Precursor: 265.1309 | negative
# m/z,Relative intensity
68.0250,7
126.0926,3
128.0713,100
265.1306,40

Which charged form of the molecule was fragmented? [M-H]-
Monoisotopic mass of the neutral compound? 266.1379
Possible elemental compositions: C12H18N4O3 (+1.1 ppm), C11H23ClN2O3 (-5.8 ppm), C12H21ClF2N2 (+7.7 ppm); 11 CHNOPSFCl formulas within 10 ppm
Formula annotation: C12H18N4O3
SMILES: O=C(O)C1CCCCN1C(=O)CCCn1cncn1
MS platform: Bruker timsTOF Pro 2
Which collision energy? 20/40/60 eV combined
CCS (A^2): 160.1
